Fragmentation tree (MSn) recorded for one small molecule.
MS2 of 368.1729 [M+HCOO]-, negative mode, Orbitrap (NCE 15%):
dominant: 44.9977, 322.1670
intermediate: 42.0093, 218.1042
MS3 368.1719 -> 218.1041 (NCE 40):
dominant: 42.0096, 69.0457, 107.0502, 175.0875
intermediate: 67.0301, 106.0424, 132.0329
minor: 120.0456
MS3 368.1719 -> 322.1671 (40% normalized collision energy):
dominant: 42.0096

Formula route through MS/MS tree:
C19H22N5O3- -(C9H10O2)-> C10H12N5O-
C19H22N5O3- -(CH2O2)-> C18H20N5O-
Candidate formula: C18H21N5O
Putative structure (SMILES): CCn1nnnc1NCc1cccc(OCc2ccc(C)cc2)c1
